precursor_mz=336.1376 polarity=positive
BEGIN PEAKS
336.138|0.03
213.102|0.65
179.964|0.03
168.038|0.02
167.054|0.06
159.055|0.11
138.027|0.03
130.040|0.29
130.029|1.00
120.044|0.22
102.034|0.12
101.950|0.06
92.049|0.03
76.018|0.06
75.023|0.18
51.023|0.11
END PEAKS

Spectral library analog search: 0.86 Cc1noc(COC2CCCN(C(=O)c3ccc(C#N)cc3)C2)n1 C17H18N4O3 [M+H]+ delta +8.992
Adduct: [M+H]+
How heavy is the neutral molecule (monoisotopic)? 335.1304
Based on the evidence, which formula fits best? C16H21N3O3S
Which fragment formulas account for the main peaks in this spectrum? 213.102 C13H13N2O+; 159.055 C9H7N2O+; 130.029 C8H4NO+; 120.044 C7H6NO+; 102.034 C7H4N+; 75.023 C6H3+; 51.023 C4H3+
SMILES: O=S(=O)(CC)N(C)C1CCN(C(=O)c2cccc(C#N)c2)CC1
MS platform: Orbitrap ID-X, MSn scans merged into one pseudo-MS2
CE: stepped or merged NCE 15/20/40/60
